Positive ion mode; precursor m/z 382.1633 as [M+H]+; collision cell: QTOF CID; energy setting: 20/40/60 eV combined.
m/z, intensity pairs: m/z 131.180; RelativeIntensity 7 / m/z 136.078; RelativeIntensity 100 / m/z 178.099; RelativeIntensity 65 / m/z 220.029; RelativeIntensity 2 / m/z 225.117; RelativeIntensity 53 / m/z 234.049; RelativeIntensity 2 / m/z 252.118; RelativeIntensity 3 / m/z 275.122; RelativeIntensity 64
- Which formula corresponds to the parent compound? C18H19N7O3
- Proposed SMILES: O=C1CC(C(=O)N2CCC(c3nccc(-c4cncnc4)n3)CC2)NC(=O)N1
- So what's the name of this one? (6S)-6-(4-{[4,5'-bipyrimidin]-2-yl}piperidine-1-carbonyl)-1,3-diazinane-2,4-dione
